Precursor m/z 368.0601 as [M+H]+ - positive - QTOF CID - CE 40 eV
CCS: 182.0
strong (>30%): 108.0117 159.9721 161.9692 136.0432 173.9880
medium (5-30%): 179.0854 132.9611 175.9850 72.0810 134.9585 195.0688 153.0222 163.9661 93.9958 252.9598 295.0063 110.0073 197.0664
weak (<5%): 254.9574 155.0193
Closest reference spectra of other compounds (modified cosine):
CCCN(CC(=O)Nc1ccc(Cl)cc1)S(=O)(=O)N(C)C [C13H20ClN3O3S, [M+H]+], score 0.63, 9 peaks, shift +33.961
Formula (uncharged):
C13H19Cl2N3O3S
Key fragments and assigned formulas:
252.9598 C7H7Cl2N2O2S+; 195.0688 C10H12ClN2+; 179.0854 C6H15N2O2S+; 159.9721 C6H4Cl2N+; 136.0432 C4H10NO2S+; 108.0117 C2H6NO2S+; 93.9958 CH4NO2S+; 72.0810 C4H10N+
Calculate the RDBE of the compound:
5
Proposed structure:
CCCN(CC(=O)Nc1cc(Cl)ccc1Cl)S(=O)(=O)N(C)C
